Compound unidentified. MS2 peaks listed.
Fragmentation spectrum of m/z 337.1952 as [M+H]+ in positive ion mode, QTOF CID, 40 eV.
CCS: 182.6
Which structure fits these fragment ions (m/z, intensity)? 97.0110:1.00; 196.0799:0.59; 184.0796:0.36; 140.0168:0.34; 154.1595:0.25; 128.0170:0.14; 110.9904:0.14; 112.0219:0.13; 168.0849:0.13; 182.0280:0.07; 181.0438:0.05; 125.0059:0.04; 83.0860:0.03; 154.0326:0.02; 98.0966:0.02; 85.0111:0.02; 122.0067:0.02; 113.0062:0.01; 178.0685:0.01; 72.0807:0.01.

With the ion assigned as [M+H]+, the free molecule has mass 337.1952 - 1.0073 = 336.1879.
Formula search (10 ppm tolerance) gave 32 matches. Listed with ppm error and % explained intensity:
C11H28N8S2 +0.3 ppm, 49%
C15H29FN2O3S -1.1 ppm, 62%
C18H28N2O2S +2.3 ppm, 100%
C13H29ClN6S +4.8 ppm, 86%
C11H25FN8OS +6.9 ppm, 96%
Fragment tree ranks C18H28N2O2S first (+2.3 ppm, RDBE 6).
Consistent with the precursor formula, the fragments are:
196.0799 C10H14NOS+, loss of C8H15NO
184.0796 C9H14NOS+, loss of C9H15NO
182.0280 C8H8NO2S+, loss of C10H21N
168.0849 C9H14NS+, loss of C9H15NO2
154.1595 C10H20N+, loss of C8H9NO2S
140.0168 C6H6NOS+, loss of C12H23NO
112.0219 C5H6NS+, loss of C13H23NO2
110.9904 C5H3OS+, loss of C13H26N2O
97.0110 C5H5S+, loss of C13H24N2O2
Final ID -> CC(=O)NCc1ccc(C(=O)N(CC(C)C)C2CCCCC2)s1 | C18H28N2O2S
A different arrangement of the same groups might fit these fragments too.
